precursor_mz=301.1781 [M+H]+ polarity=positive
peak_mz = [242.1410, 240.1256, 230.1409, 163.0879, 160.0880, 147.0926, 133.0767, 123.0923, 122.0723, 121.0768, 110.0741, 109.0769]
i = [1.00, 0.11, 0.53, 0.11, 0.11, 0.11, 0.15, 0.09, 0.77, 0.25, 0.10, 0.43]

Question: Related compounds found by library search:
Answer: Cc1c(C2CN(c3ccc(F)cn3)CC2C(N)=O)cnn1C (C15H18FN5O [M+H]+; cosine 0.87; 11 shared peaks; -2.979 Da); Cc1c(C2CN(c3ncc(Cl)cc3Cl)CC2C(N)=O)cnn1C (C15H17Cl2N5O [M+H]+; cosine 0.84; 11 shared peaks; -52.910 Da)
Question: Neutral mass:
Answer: 300.1699
Question: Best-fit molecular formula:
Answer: C15H20N6O
Question: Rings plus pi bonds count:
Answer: 9
Question: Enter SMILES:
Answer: n1cc(C)cnc1N1CC(C(N)=O)C(c2cnn(C)c2C)C1
Question: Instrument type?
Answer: Bruker timsTOF Pro 2
Question: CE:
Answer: 40 eV
Question: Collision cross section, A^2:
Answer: 173.9
